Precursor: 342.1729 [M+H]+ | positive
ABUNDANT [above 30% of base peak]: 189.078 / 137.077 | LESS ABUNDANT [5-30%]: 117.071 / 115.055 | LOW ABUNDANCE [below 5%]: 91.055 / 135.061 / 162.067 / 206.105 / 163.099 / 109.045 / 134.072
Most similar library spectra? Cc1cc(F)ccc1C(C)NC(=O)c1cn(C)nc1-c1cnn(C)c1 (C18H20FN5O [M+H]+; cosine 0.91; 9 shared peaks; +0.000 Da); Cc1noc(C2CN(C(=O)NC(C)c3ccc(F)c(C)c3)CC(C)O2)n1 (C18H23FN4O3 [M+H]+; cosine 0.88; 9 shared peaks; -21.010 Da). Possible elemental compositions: C15H29F2NOS2 (-0.7 ppm), C18H20FN5O (+1.3 ppm), C14H25F2NO6 (+1.8 ppm), C10H24FN7O3S (+3.2 ppm), C21H19N5 (+4.6 ppm); 37 CHNOPSFCl formulas within 10 ppm. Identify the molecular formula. C18H20FN5O. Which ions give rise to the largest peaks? 189.078 C9H9N4O+, 137.077 C9H10F+, 91.055 C7H7+. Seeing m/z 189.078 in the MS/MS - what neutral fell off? C9H12FN. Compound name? N-[(1R)-1-(4-fluoro-2-methylphenyl)ethyl]-2',5'-dimethyl-2'H-[1,3'-bipyrazole]-4'-carboxamide. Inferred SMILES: Cc1cc(F)ccc1C(C)NC(=O)c1c(C)nn(C)c1-n1cccn1. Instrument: Bruker timsTOF Pro 2. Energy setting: 40 eV. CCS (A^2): 180.7.
